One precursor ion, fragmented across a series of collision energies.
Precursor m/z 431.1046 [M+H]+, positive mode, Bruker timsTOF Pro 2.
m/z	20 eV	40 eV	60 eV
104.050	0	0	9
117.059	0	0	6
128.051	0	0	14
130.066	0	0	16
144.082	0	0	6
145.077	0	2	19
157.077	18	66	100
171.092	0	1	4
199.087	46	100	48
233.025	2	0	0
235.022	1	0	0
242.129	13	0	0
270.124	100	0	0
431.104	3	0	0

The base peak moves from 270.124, C15H16N3O2+, at the lowest energy to 157.077, C10H9N2+, at the highest.
For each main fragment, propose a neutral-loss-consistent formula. 270.124 C15H16N3O2+; 242.129 C14H16N3O+; 199.087 C12H11N2O+; 157.077 C10H9N2+; 128.051 C9H6N+. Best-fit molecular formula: C21H20Cl2N4O2. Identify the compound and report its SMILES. CN(CC(=O)Nc1c(Cl)cccc1Cl)C(=O)CCc1cnn(-c2ccccc2)c1.
